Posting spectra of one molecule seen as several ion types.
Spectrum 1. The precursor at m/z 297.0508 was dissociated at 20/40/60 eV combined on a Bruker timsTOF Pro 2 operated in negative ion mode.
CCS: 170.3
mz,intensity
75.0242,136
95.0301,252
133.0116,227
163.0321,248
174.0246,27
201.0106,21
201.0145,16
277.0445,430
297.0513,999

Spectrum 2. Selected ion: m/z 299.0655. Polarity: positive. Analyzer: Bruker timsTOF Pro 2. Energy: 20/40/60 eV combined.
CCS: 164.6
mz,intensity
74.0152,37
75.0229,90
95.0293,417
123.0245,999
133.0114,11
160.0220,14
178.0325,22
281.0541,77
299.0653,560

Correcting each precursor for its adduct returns 298.0581 from 297.0508 as [M-H]-, 298.0582 from 299.0655 as [M+H]+.
FORMULA: C16H11FN2OS
FRAGMENTS: from the [M+H]+ precursor, 281.0541 C16H10FN2S+, 123.0245 C7H4FO+, 95.0293 C6H4F+, 75.0229 C6H3+, 74.0152 C6H2+
SMILES: O=C(Nc1nc(-c2ccccc2)cs1)c1ccccc1F
